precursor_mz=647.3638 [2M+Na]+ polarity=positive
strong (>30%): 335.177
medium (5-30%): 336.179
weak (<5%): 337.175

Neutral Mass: 312.1871
Formula: C16H28N2O2S
Instrument: Bruker timsTOF Pro 2
Collision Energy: 20 eV
Ccs: 254.9
